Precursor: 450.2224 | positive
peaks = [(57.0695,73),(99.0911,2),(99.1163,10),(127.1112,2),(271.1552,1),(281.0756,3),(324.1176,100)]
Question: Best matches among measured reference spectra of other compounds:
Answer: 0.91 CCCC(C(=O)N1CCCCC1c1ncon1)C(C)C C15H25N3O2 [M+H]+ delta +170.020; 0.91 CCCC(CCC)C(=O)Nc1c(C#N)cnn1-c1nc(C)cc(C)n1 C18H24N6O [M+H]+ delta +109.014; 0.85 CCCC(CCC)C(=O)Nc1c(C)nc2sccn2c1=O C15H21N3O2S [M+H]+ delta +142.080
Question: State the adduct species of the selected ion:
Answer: [M+H]+
Question: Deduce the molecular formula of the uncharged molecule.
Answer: C23H32FN3O3S
Question: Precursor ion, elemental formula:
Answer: C23H33FN3O3S+
Question: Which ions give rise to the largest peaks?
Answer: 324.1176 C15H19FN3O2S+, 99.1163 C7H15+, 57.0695 C4H9+
Question: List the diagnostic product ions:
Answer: 57.0695 = butyl cation
Question: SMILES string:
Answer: c1cc(C2=C(C)C(N3CCCN(C(=O)C(CCC)CCC)CC3)=NS2(=O)=O)ccc1F
Question: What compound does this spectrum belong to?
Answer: 1-{4-[5-(4-FLUOROPHENYL)-4-METHYL-1,1-DIOXIDO-3-ISOTHIAZOLYL]-1,4-DIAZEPAN-1-YL}-2-PROPYL-1-PENTANONE
Question: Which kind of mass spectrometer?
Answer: Orbitrap ID-X
Question: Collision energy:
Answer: NCE 30%
